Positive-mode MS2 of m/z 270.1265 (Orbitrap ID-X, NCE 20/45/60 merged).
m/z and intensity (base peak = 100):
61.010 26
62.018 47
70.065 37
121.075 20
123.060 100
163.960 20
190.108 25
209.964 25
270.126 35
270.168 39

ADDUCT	[M]+
CANDIDATE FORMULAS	C11H24Cl2N2O (+1.8 ppm), C12H21F3OS (+2.0 ppm), C10H24ClN2O2P (+2.4 ppm), C15H15FN4 (-3.8 ppm), C9H20ClFN4O2 (+4.3 ppm); 12 CHNOPSFCl formulas within 5 ppm
FORMULA	C15H15FN4
FRAGMENTS	123.060 C8H8F+
SMILES	Cc1ccc(F)c(CNc2cnc3n[nH]c(C)c3c2)c1
NAME	N-[(2-fluoro-5-methylphenyl)methyl]-3-methyl-1H-pyrazolo[3,4-b]pyridin-5-amine
